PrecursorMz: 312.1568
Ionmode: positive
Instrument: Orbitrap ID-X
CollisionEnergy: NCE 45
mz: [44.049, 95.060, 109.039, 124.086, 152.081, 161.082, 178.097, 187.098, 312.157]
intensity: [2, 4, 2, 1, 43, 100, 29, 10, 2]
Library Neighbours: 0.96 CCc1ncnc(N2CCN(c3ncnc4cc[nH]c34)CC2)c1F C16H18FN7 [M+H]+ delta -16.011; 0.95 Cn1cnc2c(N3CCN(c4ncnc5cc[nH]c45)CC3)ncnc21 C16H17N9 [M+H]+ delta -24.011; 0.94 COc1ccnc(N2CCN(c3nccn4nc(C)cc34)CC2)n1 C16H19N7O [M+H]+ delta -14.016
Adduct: [M+H]+
Formula: C15H17N7O
Fragments: 178.097 C9H12N3O+, 161.082 C8H9N4+, 152.081 C7H10N3O+
Smiles: COc1ccnc(N2CCN(c3ncnc4[nH]ccc34)CC2)n1
Name: 4-methoxy-2-(4-{7H-pyrrolo[2,3-d]pyrimidin-4-yl}piperazin-1-yl)pyrimidine
